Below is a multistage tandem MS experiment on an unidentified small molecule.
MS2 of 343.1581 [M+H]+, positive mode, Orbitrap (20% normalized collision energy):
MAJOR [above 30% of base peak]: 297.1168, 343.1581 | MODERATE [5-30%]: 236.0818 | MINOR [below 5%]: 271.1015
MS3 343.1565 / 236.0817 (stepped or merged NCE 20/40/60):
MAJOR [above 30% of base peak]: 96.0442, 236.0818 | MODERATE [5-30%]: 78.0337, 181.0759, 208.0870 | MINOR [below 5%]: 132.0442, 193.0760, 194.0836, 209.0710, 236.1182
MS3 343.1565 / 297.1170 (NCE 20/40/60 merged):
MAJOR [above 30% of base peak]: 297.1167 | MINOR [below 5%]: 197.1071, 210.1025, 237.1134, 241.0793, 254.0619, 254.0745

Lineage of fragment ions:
C18H23N4OS+, minus C2H6O gives C16H17N4S+
- Which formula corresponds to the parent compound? C18H22N4OS
- Which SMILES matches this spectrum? CCOCCSc1nnc(C)c2cnn(-c3ccc(C)c(C)c3)c12
